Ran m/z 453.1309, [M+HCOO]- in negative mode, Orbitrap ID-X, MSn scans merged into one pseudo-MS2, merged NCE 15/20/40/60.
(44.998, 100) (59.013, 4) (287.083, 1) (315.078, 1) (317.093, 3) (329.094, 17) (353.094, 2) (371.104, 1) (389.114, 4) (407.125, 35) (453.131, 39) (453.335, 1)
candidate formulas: C17H23F3N2O4S (-0.9 ppm), C16H26Cl2N4O4 (-1.0 ppm), C21H25ClO6 (-3.1 ppm), C13H25N6O5PS (-4.4 ppm); 96 CHNOPSFCl formulas within 5 ppm
formula: C21H25ClO6
fragments: 407.125 C21H24ClO6-, 389.114 C21H22ClO5-, 329.094 C19H18ClO3-
neutral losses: CH2O2 (formic acid from the adduct) to 407.125
rdbe: 9
class: Organooxygen compounds / Carbohydrates and carbohydrate conjugates
name: Dapagliflozin
smiles: CCOc1ccc(Cc2cc(C3OC(CO)C(O)C(O)C3O)ccc2Cl)cc1
